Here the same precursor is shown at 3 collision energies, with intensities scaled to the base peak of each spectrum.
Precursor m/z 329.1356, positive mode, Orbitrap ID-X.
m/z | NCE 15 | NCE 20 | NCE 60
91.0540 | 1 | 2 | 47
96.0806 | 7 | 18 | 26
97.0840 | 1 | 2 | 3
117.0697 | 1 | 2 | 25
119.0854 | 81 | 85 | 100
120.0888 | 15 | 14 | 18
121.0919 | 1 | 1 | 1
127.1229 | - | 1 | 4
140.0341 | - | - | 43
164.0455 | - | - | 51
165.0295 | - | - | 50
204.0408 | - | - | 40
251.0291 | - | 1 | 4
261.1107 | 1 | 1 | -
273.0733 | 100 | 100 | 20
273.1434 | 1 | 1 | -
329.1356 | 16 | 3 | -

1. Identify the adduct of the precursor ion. [M+H]+
2. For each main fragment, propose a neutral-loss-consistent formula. 273.0733 C11H9N6O3+, 204.0408 C9H6N3O3+
3. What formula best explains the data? C15H16N6O3
4. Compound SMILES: CC(C)(C)OC(=O)c1ccc(-n2[nH]cc(-n3ccnn3)c2=O)nc1
5. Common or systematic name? IOX4
